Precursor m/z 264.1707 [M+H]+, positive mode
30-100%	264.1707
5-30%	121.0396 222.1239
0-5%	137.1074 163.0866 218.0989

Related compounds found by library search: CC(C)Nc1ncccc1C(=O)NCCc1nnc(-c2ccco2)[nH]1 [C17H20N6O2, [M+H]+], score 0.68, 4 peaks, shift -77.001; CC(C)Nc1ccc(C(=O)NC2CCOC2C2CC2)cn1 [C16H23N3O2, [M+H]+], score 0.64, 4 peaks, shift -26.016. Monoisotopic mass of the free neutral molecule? 263.1634. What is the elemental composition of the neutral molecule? C14H21N3O2. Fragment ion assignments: 222.1239 C11H16N3O2+; 121.0396 C6H5N2O+. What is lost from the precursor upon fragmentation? C3H6 (propene) to 222.1239. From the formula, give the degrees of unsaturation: 6. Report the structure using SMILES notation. c1cc(C(=O)NC2(C)CCOC2)cnc1NC(C)C. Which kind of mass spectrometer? Orbitrap ID-X. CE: 20% (normalized).
